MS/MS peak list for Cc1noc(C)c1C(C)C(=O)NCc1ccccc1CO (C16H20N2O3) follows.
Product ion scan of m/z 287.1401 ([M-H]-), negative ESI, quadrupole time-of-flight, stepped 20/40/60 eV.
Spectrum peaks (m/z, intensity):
**30-100%** 228.104 218.117 190.123 126.056 116.050 109.030 83.050
**5-30%** 287.143 246.114 231.093 231.087 216.101 198.094 67.021
CCS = 168.8
